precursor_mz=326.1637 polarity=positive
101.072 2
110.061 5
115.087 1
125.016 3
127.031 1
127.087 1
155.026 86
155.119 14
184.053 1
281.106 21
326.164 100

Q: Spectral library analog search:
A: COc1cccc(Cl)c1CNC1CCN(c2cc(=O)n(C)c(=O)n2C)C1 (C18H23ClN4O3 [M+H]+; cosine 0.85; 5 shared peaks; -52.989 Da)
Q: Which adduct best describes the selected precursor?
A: [M+H]+
Q: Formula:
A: C16H24ClN3O2
Q: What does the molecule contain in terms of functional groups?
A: methoxy, secondary amine, urea, benzene ring, piperidine, aryl chloride
Q: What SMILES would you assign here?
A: COc1cccc(Cl)c1CNC1CCN(C(=O)N(C)C)CC1
Q: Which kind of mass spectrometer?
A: Bruker timsTOF Pro 2
Q: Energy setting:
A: 20 eV
Q: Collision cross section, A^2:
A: 172.5
